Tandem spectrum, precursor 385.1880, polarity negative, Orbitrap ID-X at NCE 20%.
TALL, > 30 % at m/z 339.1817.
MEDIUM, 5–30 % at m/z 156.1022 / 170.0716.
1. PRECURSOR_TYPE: [M+HCOO]-
2. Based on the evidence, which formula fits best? C19H24N4O2
3. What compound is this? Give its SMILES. O=C(COC1CCCCC1)N1CCc2[nH]cnc2C1c1cccnc1
